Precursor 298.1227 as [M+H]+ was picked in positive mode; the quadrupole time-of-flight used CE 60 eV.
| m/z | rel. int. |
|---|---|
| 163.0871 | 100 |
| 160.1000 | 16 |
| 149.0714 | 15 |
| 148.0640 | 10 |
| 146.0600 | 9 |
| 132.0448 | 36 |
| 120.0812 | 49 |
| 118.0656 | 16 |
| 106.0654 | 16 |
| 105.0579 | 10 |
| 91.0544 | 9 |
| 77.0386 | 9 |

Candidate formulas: C13H19N3O3S (+2.4 ppm), C8H20ClN7OS (+5.3 ppm), C11H16FN7S (-6.0 ppm), C10H17F2N3O5 (+6.0 ppm), C12H22Cl2FN3 (-6.9 ppm); 31 CHNOPSFCl formulas within 10 ppm. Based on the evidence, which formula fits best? C13H19N3O3S. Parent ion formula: C13H20N3O3S+. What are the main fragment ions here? 163.0871 C9H11N2O+; 132.0448 C8H6NO+; 120.0812 C8H10N+. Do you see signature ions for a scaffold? 77.0386 = phenyl. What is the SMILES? CCS(=O)(=O)N1CCN(c2ccc(C(N)=O)cc2)CC1. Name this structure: 4-[4-(ethanesulfonyl)piperazin-1-yl]benzamide.
